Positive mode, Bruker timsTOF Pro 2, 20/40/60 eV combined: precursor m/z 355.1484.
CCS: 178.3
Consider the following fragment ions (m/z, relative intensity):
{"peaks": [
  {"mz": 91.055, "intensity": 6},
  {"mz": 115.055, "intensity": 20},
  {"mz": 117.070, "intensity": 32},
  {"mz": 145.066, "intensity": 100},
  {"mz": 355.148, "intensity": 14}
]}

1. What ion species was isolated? [M+H]+
2. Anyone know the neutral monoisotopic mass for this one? 354.1402
3. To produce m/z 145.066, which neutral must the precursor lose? C10H14N2OS
4. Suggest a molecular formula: C20H22N2O2S
5. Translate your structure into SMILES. O=C(c1cccs1)N1CCCN(C(=O)c2cccc3c2CCC3)CC1
